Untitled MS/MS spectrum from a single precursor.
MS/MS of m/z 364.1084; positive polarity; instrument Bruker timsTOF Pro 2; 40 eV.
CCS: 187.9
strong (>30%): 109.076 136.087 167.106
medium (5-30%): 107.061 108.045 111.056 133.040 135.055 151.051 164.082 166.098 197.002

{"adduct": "[M+H]+", "neutral_mass": "363.1001", "formula": "C15H17N5O4S", "rdbe": "10", "smiles": "Cc1noc2ncc(S(=O)(=O)N3CCOC(c4cnn(C)c4)C3)cc12"}
